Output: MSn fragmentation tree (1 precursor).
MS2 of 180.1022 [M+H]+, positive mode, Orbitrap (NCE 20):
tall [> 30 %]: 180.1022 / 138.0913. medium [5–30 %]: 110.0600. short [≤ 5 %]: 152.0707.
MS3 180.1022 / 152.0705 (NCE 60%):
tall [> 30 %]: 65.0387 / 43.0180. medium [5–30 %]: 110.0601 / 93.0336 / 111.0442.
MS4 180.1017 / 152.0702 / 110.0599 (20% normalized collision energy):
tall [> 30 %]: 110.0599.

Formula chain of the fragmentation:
C10H14NO2+, minus C2H4 gives C8H10NO2+, minus C2H2O gives C6H8NO+
Neutral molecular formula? C10H13NO2. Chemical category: Benzene and substituted derivatives / Anilides. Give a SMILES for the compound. CCOc1ccc(NC(C)=O)cc1. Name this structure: phenacetin.
